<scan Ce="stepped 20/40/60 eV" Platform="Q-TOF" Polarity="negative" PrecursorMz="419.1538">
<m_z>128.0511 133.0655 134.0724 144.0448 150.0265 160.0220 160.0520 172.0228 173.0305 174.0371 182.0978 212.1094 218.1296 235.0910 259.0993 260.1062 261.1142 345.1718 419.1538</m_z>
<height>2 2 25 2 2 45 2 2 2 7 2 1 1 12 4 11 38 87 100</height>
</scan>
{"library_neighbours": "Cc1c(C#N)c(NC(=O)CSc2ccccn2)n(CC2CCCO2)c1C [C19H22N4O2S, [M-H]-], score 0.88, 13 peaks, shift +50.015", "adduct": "[M-H]-", "neutral_mass": "420.1620", "candidate_formulas": "C15H34ClN2O5PS (-0.9 ppm), C10H20F4N10O4 (+1.3 ppm), C23H24N4O2S (-2.2 ppm), C17H35Cl2O5P (+2.8 ppm), C16H24N10S2 (-3.8 ppm); 177 CHNOPSFCl formulas within 10 ppm", "formula": "C23H24N4O2S", "smiles": "c12ccccc1ccc(SCC(=O)Nc1c(C#N)c(C)c(C)n1CC1CCCO1)n2", "name": "N-{3-cyano-4,5-dimethyl-1-[(oxolan-2-yl)methyl]-1H-pyrrol-2-yl}-2-(quinolin-2-ylsulfanyl)acetamide"}
